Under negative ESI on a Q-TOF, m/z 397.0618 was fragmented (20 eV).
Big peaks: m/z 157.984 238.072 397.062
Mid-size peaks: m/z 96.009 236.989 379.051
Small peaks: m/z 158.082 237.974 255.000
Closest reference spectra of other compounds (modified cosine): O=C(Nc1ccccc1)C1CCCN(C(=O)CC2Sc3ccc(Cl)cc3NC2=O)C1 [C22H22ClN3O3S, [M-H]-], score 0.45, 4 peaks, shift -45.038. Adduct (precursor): [M-H]-. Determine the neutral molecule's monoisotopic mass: 398.0703. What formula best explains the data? C17H19ClN2O5S. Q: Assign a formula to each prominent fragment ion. 379.051 C17H16ClN2O4S-; 238.072 C11H12NO5-; 236.989 C10H6ClN2OS-; 157.984 C6H5ClNS-; 96.009 C4H2NO2-. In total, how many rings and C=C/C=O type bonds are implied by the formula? 9. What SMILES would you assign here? O=C(CC1Sc2ccc(Cl)cc2NC1=O)NCC1(C(=O)O)CCOCC1.
